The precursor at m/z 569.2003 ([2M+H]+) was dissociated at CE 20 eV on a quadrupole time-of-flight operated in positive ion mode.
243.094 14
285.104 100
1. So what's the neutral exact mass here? 284.0961
2. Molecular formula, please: C16H13FN2O2
